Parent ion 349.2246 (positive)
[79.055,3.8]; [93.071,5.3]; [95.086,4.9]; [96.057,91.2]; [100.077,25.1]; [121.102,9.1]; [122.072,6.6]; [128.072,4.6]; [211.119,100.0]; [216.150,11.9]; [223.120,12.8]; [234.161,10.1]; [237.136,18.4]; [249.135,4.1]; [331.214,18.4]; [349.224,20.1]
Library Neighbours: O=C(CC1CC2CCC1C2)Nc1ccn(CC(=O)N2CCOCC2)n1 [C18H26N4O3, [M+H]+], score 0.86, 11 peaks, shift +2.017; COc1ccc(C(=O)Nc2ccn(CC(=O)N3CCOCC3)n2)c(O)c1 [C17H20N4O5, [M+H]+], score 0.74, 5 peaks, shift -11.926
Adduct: [M+H]+
Formula: C18H28N4O3
Fragments: 331.214 C18H27N4O2+; 237.136 C11H17N4O2+; 234.161 C13H20N3O+; 223.120 C10H15N4O2+; 216.150 C13H18N3+; 211.119 C9H15N4O2+; 100.077 C5H10NO+; 96.057 C4H6N3+
Groups: amide, morpholine, pyrazole
Smiles: O=C(CCC1CCCCC1)Nc1ccn(CC(=O)N2CCOCC2)n1
Instrument: Bruker timsTOF Pro 2
Collision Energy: 40 eV
Ccs: 198.2
